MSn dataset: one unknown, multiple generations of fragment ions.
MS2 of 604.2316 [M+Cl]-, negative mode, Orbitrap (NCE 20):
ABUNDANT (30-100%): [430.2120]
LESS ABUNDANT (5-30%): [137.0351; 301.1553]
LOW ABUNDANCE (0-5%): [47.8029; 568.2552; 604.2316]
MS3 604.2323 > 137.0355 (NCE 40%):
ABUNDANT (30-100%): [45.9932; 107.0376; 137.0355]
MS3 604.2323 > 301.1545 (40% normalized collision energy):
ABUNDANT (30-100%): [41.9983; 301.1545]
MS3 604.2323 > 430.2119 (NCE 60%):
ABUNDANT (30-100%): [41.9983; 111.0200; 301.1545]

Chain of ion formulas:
C32H35ClN5O5- -(C26H30ClN3O3)-> C6H5N2O2-
1. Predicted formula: C32H35N5O5
2. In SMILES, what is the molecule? COc1ccc(C2(CNC(=O)C(Cc3c[nH]c4ccccc34)NC(=O)Nc3ccc([N+](=O)[O-])cc3)CCCCC2)cc1
3. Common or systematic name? ML-18
